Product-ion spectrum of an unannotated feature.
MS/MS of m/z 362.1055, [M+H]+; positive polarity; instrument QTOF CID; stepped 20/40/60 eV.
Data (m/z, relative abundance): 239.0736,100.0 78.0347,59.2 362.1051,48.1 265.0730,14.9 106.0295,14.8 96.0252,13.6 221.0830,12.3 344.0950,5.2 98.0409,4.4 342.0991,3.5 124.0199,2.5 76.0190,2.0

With [M+H]+ as the ion type, we get M = 362.1055 - 1.0073 = 361.0982.
Mass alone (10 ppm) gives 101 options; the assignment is C19H12FN5O2, error +2.0 ppm, RDBE 16.
Fragment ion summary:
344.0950 C19H11FN5O+, loss of water (H2O)
265.0730 C14H9N4O2+, loss of C5H4FN
239.0736 C13H8FN4+, loss of C6H5NO2
98.0409 C5H5FN+, loss of C14H8N4O2
96.0252 C5H3FN+, loss of C14H10N4O2
Fragment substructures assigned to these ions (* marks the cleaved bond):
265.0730 *c1nc(-c2ccccc2NC(=O)c2ccccn2)no1
98.0409 *c1ncccc1F
96.0252 *c1ncccc1F
Spectrum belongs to N-{2-[5-(3-fluoropyridin-2-yl)-1,2,4-oxadiazol-3-yl]phenyl}pyridine-2-carboxamide (C19H12FN5O2); structure given as O=C(Nc1ccccc1-c1noc(-c2ncccc2F)n1)c1ccccn1.
